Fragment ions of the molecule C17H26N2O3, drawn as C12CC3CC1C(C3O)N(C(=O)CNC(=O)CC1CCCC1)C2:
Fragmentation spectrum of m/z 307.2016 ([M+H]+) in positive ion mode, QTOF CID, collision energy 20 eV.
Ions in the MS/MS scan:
tall (over 30%) | 140.1074; 197.1288; 307.2023
medium (5 to 30%) | 122.0968; 289.1919
short (up to 5%) | 83.0862; 168.1024
CCS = 177.9
